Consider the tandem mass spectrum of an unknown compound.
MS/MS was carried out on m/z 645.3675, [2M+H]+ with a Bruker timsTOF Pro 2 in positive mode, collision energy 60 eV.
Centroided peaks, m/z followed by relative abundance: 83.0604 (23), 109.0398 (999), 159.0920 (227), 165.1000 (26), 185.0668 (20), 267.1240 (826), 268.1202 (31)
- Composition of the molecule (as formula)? C19H22N4O
- What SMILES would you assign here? Cc1c(C(=O)NC2(c3cccc(C#N)c3)CC2)cnn1C(C)(C)C
- Chemical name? 1-tert-butyl-N-[1-(3-cyanophenyl)cyclopropyl]-5-methyl-1H-pyrazole-4-carboxamide
